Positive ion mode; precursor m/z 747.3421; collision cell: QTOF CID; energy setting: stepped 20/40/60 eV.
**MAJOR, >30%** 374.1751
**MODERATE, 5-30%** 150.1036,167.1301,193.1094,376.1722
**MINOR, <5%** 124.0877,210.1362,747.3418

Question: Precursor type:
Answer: [2M+H]+
Question: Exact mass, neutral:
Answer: 373.1669
Question: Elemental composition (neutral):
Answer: C19H24ClN5O
Question: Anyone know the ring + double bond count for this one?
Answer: 10
Question: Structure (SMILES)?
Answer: CC(NC(=O)NC1CCCc2ccc(Cl)cc21)c1nnc2n1CCCC2
